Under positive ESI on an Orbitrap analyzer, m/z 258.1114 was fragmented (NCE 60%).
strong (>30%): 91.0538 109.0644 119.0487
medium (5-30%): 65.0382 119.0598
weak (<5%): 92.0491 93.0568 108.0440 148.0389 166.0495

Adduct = [M+H]+
Formula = C15H15NO3
Precursor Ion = C15H16NO3+
Class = Carbonyl compounds
Groups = carboxylic acid, ketone, benzene ring
Smiles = Cc1ccc(C(=O)c2ccc(CC(=O)O)n2C)cc1
Name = tolmetin
